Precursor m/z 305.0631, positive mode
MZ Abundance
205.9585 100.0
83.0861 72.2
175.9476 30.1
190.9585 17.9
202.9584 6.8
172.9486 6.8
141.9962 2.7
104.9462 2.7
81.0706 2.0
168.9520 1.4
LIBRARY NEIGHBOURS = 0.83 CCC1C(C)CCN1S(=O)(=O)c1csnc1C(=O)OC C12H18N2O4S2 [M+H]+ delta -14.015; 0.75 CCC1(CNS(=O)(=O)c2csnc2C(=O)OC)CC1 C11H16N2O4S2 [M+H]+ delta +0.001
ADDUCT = [M+H]+
FORMULA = C11H16N2O4S2
SMILES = COC(=O)c1nscc1S(=O)(=O)N1CCCC1(C)C
INSTRUMENT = Bruker timsTOF Pro 2
COLLISION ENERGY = 40 eV
CCS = 157.6
